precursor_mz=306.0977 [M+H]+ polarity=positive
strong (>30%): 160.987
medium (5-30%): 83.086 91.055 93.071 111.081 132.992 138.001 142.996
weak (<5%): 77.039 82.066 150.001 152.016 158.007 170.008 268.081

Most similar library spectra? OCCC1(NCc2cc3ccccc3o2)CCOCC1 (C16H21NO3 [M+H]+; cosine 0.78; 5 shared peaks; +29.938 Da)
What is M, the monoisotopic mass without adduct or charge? 305.0897
Possible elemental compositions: C13H17F2NO3S (+2.3 ppm), C11H14F3N5S (-5.8 ppm), C16H16FNO2S (+6.0 ppm); 46 CHNOPSFCl formulas within 10 ppm
Molecular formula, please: C13H17F2NO3S
Substructures: amide, alcohol, thiophene
In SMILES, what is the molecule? O=C(NCCC1(O)CCCOC1)c1ccsc1C(F)F
Which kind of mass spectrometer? Bruker timsTOF Pro 2
Collision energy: 40 eV
Collision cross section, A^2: 165.0
